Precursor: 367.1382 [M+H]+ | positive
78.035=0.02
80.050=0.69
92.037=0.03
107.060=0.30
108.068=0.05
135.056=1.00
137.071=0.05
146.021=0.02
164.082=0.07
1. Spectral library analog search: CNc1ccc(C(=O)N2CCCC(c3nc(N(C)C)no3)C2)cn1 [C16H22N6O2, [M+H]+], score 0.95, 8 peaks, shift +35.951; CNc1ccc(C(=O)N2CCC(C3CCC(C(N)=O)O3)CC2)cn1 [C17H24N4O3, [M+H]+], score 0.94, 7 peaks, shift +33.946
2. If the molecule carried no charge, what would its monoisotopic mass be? 366.1304
3. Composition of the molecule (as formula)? C17H17F3N4O2
4. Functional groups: amide, pyridine, pyrrolidine, trifluoromethyl
5. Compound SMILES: CNc1ccc(C(=O)N2CCC(Oc3ccc(C(F)(F)F)cn3)C2)cn1
6. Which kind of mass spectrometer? Bruker timsTOF Pro 2
7. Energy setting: 60 eV
8. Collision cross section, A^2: 185.4
